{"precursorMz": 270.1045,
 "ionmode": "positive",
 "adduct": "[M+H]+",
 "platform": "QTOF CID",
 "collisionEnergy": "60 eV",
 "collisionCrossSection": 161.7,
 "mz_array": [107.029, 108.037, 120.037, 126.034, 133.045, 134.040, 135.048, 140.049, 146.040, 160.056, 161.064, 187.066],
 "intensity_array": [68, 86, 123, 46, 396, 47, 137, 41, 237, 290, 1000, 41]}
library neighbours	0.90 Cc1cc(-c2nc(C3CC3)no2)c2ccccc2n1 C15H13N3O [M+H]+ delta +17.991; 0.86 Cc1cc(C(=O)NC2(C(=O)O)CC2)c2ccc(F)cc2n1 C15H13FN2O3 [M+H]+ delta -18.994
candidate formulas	C9H20ClN3O2S (+2.8 ppm), C15H12FN3O (+2.9 ppm), C14H17ClFNO (-3.9 ppm), C10H21ClNO3P (+9.2 ppm); 21 CHNOPSFCl formulas within 10 ppm
formula	C15H12FN3O
fragments	161.064 C10H8FN+; 160.056 C10H7FN+; 146.040 C9H5FN+; 140.049 C10H6N+; 126.034 C9H4N+
smiles	c1c(C)nc2cc(F)ccc2c1-c1nc(C2CC2)no1
